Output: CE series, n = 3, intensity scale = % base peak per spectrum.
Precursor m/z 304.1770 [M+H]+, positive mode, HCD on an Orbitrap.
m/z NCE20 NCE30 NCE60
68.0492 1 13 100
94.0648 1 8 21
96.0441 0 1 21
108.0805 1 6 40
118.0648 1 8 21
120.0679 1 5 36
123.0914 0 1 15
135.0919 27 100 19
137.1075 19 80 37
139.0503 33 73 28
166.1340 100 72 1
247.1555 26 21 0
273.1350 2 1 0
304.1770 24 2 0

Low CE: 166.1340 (C9H16N3+) most intense. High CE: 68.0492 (C4H6N+) most intense.
MS2 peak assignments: 166.1340 C9H16N3+, 139.0503 C6H7N2O2+, 137.1075 C8H13N2+, 135.0919 C8H11N2+, 123.0914 C7H11N2+, 120.0679 C7H8N2+, 118.0648 C8H8N+, 96.0441 C5H6NO+
Composition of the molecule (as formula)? C15H21N5O2
Name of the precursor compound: 3-(4,5-dimethyl-1,3-oxazol-2-yl)-1-methyl-1-{[2-(propan-2-yl)pyrimidin-5-yl]methyl}urea
Annotated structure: Cc1nc(NC(=O)N(C)Cc2cnc(C(C)C)nc2)oc1C
